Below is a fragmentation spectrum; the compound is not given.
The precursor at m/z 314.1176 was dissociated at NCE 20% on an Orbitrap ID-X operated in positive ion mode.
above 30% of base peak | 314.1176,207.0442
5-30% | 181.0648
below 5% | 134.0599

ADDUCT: [M+H]+
PRECURSOR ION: C21H16NO2+
FORMULA: C21H15NO2
GROUPS: amide; ketone; benzene ring
SMILES: Cc1ccc(NC(=O)c2cccc3c2-c2ccccc2C3=O)cc1
